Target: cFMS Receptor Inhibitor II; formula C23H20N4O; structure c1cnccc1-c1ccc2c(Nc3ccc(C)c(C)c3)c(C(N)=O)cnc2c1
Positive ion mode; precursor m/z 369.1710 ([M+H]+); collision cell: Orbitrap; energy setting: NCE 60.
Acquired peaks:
peak_list <- data.frame(mz = c(308.1189, 309.1264, 336.1136, 337.1212, 350.1294, 352.1446),
  y = c(99, 64, 154, 1000, 30, 792),
  ion = c("C21H14N3+", NA, "C22H14N3O+", "C22H15N3O+", NA, "C23H18N3O+"))
